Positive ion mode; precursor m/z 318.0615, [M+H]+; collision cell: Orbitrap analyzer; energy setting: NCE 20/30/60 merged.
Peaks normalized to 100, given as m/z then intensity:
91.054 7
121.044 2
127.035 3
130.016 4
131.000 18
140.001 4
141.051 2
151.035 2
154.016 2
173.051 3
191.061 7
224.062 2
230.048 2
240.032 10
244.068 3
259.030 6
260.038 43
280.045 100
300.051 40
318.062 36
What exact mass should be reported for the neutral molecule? 317.0543
Composition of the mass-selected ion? C13H12ClF3N3O+
Write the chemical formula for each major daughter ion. 300.051 C13H10ClF3N3+, 280.045 C13H9ClF2N3+, 260.038 C13H8ClFN3+, 259.030 C13H7ClFN3+, 91.054 C7H7+
m/z 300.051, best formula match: C13H10ClF3N3+
Precursor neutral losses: H2O (water) to 300.051
Molecular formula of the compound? C13H11ClF3N3O
How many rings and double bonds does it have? 8
Groups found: alcohol, aniline nitrogen, benzene ring, pyrimidine, trifluoromethyl, aryl chloride
Enter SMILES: c1cccc(C(O)(CNc2ncc(Cl)cn2)C(F)(F)F)c1
